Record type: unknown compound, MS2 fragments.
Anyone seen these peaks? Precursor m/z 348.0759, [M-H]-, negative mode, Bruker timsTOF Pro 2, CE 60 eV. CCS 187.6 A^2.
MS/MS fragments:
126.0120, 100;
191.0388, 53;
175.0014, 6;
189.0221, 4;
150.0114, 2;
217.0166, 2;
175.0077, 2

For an [M-H]- ion, the uncharged species has mass 348.0759 + 1.0073 = 349.0832 Da.
How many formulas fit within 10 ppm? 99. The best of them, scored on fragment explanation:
C15H16FN5S2 +0.2 ppm, 100%
C16H16ClN3O4 +0.7 ppm, 100%
C15H16N3O5P +1.2 ppm, 100%
In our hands C16H16ClN3O4 and C15H16FN5S2 covered the product ions equally; we went with C16H16ClN3O4 (+0.7 ppm, RDBE 10).
Breaking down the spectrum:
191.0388 C10H8ClN2-, loss of C6H7NO4
189.0221 C10H6ClN2-, loss of C6H9NO4
Annotation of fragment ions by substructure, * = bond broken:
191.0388 *c1cnn(-c2cccc(Cl)c2)c1C
189.0221 *c1cnn(-c2cccc(Cl)c2)c1C
Final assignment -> 4-[1-(3-chlorophenyl)-5-methyl-1H-pyrazole-4-carbonyl]morpholine-3-carboxylic acid, C16H16ClN3O4, Cc1c(C(=O)N2CCOCC2C(=O)O)cnn1-c1cccc(Cl)c1
